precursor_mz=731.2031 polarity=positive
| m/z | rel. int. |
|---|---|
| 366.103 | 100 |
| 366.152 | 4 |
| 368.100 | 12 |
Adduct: [2M+H]+
Calculate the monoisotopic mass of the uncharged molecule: 365.0965
What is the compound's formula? C17H20ClN3O2S
Instrument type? Bruker timsTOF Pro 2
CE: 20 eV
Collision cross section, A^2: 255.9
